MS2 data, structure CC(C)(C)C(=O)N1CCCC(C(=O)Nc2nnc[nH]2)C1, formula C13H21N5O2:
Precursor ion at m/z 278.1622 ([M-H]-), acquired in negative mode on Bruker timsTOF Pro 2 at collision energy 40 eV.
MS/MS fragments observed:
S [30-100%] | 83.0369 109.0160 177.0781
M [5-30%] | 95.0368 100.0773 126.0924 165.0787 278.1638
CCS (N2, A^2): 170.2
